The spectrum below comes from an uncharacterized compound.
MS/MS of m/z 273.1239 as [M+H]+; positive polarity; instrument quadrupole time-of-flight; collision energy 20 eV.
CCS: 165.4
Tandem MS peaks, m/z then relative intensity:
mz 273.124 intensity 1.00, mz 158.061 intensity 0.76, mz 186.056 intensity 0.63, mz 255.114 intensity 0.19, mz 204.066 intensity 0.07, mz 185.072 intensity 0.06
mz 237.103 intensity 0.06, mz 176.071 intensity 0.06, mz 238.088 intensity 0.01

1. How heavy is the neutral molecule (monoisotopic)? 272.1161
2. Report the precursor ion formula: C15H17N2O3+
3. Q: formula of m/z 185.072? C11H9N2O+
4. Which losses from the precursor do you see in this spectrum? H2O (water) to 255.114, H4O2 (two waters) to 237.103, C4H8O2 (C4H8O2) to 185.072
5. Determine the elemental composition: C15H16N2O3
6. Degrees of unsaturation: 9
7. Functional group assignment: amide, alcohol, methoxy, benzene ring, pyridine
8. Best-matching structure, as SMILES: COc1ccc2nc(C(=O)NC3CC(O)C3)ccc2c1
9. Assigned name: 6-methoxy-N-[(1s,3s)-3-hydroxycyclobutyl]quinoline-2-carboxamide
